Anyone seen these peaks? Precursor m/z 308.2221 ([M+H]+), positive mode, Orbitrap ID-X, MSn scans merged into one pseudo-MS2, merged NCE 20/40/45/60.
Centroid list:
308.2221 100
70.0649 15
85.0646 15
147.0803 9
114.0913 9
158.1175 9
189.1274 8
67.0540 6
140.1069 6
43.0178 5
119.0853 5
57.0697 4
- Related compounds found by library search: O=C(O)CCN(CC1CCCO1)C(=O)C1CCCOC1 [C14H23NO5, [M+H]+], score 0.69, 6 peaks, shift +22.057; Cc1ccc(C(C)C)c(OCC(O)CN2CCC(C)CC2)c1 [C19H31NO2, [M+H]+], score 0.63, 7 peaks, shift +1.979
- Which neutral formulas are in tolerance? C18H29NO3 (+0.3 ppm), C13H30ClN5O (+3.0 ppm), C15H30FNO4 (-3.5 ppm), C12H30N5O2P (+3.6 ppm); 6 CHNOPSFCl formulas within 5 ppm
- Molecular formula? C18H29NO3
- Fragment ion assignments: 158.1175 C8H16NO2+, 147.0803 C10H11O+, 114.0913 C6H12NO+, 85.0646 C5H9O+, 70.0649 C4H8N+
- Anyone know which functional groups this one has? alcohol, secondary amine, benzene ring
- Predicted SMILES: Cc1ccc(C(C)C)c(OCC(O)CNCC2CCCO2)c1
